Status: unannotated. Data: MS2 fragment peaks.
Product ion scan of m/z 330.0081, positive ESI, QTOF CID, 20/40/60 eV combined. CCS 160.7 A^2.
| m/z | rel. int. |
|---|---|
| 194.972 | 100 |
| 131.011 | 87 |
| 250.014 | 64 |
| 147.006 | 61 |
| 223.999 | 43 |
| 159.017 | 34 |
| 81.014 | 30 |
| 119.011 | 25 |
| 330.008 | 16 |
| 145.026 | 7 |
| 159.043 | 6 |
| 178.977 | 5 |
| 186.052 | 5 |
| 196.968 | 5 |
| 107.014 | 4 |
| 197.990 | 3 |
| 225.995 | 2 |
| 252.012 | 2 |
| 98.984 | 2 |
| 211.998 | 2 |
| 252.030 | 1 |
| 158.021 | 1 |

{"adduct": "[M+H]+", "formula": "C10H10F3NO4S2", "smiles": "CS(=O)(=O)C1CN(S(=O)(=O)c2ccc(F)c(F)c2F)C1"}
